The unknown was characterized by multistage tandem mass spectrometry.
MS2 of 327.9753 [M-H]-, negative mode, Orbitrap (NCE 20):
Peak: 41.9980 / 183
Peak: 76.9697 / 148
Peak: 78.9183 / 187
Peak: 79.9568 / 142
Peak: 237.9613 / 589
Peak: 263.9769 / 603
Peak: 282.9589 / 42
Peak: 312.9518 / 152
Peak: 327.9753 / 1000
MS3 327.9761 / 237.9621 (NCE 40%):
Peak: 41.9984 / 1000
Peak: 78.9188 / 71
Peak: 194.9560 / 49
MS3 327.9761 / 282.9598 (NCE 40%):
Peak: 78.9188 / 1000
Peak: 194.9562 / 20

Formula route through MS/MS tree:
C11H11BrN3O2S-, minus C3H6OS gives C8H5BrN3O-
Formula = C11H12BrN3O2S
Smiles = C[S+]([O-])CCNC(=O)c1ccc2c(Br)cnn2c1
